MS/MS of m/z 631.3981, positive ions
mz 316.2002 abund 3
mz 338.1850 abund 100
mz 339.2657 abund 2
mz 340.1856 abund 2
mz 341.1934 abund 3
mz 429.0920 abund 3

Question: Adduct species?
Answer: [2M+H]+
Question: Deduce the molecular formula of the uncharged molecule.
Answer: C18H25N3O2
Question: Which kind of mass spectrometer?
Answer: Bruker timsTOF Pro 2
Question: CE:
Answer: 20 eV
Question: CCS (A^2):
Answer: 235.4
